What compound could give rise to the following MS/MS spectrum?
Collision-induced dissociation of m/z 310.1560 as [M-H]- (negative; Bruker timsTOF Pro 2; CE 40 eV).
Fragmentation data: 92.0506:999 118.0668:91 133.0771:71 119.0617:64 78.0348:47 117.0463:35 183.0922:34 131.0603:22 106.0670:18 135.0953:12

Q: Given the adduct [M-H]-, what is the neutral mass? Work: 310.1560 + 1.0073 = 311.1633 Da.
Note: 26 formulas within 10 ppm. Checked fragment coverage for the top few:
C18H21N3O2 -0.3 ppm, 99%
C11H18FN9O +4.6 ppm, 100%
C16H20F3N3 +7.5 ppm, 99%
C14H17N9 +8.3 ppm, 99%
Both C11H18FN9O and C18H21N3O2 rationalize the MS/MS pattern to the same extent, and the correct formula is C18H21N3O2 (-0.3 ppm, RDBE 10).
Can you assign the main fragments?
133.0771 C8H9N2-, loss of C10H11NO2
119.0617 C7H7N2-, loss of C11H13NO2
118.0668 C8H8N-, loss of C10H12N2O2
92.0506 C6H6N-, loss of C12H14N2O2
78.0348 C5H4N-, loss of C13H16N2O2
Proposed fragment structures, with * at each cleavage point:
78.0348 *c1cccnc1*
It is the C18H21N3O2 compound drawn as CC1CN(Cc2ncccc2C(=O)O)CCN1c1ccccc1.
